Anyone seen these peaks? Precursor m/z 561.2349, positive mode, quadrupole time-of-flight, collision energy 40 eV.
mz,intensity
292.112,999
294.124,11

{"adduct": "[2M+Na]+", "formula": "C14H17F2NO2", "precursor_ion": "C28H34F4N2NaO4+", "fragments": "292.112 C14H17F2NNaO2+"}
